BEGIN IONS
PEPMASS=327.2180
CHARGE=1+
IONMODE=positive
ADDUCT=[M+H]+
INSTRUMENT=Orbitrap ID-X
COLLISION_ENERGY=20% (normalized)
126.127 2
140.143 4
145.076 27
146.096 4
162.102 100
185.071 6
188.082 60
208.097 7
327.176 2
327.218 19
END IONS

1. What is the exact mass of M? 326.2107
2. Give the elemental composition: C19H26N4O
3. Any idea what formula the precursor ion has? C19H27N4O+
4. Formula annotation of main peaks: 188.082 C10H10N3O+, 162.102 C9H12N3+, 145.076 C9H9N2+
5. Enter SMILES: CC(NC(=O)NC1CCC2CCCC2C1)c1nc2ccccc2[nH]1
